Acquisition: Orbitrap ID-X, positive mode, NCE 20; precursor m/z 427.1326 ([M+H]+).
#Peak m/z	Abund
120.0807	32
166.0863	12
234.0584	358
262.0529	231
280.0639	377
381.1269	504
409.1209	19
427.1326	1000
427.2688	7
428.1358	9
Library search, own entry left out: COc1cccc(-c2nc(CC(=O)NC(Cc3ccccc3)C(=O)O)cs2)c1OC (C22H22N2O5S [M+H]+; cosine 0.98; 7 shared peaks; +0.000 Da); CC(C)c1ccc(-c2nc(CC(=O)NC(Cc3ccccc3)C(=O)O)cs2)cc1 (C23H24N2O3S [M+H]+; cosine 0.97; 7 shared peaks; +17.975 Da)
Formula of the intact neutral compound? C22H22N2O5S
Assigned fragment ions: 381.1269 C21H21N2O3S+, 262.0529 C13H12NO3S+, 234.0584 C12H12NO2S+, 120.0807 C8H10N+
From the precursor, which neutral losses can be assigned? CH2O2 (formic acid (or H2O + CO)) to 381.1269
Characteristic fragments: 120.0807 = phenylalanine immonium
Best-matching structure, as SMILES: COc1ccc(-c2nc(CC(=O)NC(Cc3ccccc3)C(=O)O)cs2)cc1OC
